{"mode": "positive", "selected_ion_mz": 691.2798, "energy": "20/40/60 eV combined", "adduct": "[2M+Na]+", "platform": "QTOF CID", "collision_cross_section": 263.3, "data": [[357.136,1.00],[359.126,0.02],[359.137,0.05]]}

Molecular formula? C16H22N4O2S.
